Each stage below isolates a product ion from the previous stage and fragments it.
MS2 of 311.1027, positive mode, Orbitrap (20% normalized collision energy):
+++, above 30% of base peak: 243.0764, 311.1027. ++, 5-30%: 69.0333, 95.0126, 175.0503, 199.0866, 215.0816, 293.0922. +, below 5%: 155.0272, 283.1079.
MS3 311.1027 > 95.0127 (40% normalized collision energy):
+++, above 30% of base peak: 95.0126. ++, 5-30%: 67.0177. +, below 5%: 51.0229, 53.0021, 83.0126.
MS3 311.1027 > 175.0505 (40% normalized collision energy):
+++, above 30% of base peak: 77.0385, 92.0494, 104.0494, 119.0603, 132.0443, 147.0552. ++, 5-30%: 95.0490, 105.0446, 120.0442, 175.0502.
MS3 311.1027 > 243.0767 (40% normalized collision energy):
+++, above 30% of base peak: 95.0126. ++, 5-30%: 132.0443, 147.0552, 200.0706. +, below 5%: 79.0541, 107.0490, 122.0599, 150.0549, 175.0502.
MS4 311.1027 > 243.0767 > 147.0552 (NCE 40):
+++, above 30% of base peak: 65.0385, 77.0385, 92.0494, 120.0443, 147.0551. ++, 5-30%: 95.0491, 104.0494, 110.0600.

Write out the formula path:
C17H15N2O4+ -(C12H12N2O2)-> C5H3O2+
C17H15N2O4+ -(C8H8O2)-> C9H7N2O2+
C17H15N2O4+ -(C4H4O)-> C13H11N2O3+ -(C5H4O2)-> C8H7N2O+
What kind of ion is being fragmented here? [M+H]+. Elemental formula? C17H14N2O4. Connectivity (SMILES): Cc1ccc(NC(=O)c2ccco2)cc1NC(=O)c1ccco1.
